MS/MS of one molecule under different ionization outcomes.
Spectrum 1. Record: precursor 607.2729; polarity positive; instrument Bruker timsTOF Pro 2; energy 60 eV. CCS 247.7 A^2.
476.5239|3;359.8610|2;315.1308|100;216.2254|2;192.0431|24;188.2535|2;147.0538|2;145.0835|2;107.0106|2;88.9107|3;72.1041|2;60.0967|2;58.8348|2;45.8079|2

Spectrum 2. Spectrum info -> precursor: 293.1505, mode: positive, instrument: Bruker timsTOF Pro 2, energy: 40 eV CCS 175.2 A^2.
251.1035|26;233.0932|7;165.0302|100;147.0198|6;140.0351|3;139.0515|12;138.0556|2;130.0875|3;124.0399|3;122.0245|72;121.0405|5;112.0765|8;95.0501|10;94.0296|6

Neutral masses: 292.1418 from 607.2729 as [2M+Na]+; 292.1432 from 293.1505 as [M+H]+.
1. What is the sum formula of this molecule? C15H20N2O4
2. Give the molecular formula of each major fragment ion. from the [2M+Na]+ precursor, 315.1308 C15H20N2NaO4+; 192.0431 C11H7NNaO+
3. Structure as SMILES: CC(C)Oc1ccc(C(=O)NC2CCCC2C(=O)O)cn1
4. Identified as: rac-(1R,2S)-2-[6-(propan-2-yloxy)pyridine-3-amido]cyclopentane-1-carboxylic acid
